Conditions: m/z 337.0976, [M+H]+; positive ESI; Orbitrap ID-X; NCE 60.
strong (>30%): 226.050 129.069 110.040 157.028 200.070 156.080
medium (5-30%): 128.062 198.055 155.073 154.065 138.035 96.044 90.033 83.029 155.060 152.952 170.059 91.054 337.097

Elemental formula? C19H13FN2O3
Which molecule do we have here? N-(2-FLUOROPHENYL)-1-METHYL-4-OXO-1H,4H-CHROMENO[4,3-B]PYRROLE-2-CARBOXAMIDE
Canonical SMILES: Cn1c(C(=O)Nc2ccccc2F)cc2c(=O)oc3ccccc3c21
